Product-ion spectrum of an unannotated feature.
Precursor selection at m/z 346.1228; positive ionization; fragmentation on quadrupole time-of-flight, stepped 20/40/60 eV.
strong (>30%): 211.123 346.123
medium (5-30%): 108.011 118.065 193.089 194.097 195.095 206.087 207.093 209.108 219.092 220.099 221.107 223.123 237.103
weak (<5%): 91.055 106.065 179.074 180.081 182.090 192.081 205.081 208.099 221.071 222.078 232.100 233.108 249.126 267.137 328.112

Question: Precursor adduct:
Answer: [M+H]+
Question: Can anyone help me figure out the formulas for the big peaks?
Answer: 237.103 C15H13N2O+, 221.107 C15H13N2+, 211.123 C14H15N2+, 209.108 C14H13N2+, 194.097 C14H12N+
Question: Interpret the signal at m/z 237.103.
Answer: C15H13N2O+
Question: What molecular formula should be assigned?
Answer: C17H19N3O3S
Question: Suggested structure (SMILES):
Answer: CS(=O)(=O)NCC(=O)Nc1ccccc1N1CCc2ccccc21
